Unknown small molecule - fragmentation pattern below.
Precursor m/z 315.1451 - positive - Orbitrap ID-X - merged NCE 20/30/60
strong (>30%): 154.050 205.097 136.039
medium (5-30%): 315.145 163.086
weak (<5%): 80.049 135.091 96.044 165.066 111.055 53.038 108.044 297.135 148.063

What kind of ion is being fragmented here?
[M+H]+
Empirical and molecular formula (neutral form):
C16H18N4O3
Q: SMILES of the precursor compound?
Cc1ccc(OC2CCN(C(=O)c3cccn(C)c3=O)C2)nn1
